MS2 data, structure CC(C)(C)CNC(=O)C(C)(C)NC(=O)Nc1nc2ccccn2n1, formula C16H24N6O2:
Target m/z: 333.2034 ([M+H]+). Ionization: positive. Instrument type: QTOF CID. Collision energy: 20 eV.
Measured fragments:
>30%: m/z 161.047 173.165 218.104 246.099
<5%: m/z 135.067 333.204
